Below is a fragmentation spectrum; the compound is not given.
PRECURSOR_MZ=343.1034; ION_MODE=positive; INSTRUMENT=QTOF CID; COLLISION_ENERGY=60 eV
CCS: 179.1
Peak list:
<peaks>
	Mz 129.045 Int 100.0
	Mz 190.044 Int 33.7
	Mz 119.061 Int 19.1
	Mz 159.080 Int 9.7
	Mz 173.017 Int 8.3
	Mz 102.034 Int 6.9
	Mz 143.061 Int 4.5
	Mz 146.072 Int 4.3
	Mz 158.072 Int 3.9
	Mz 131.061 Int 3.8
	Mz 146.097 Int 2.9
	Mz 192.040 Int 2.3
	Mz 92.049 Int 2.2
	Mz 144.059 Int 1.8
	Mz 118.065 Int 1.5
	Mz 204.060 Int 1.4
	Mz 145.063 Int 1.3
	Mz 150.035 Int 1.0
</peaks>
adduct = [M+H]+
neutral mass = 342.0951
precursor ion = C17H16FN4OS+
fragments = 143.061 C9H7N2+; 129.045 C8H5N2+; 102.034 C7H4N+
formula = C17H15FN4OS
rdbe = 12
groups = amide; aniline nitrogen; thioether; benzene ring; pyrimidine; aryl fluoride
smiles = Nc1nc(CSCC(=O)Nc2cccc(F)c2)nc2ccccc12
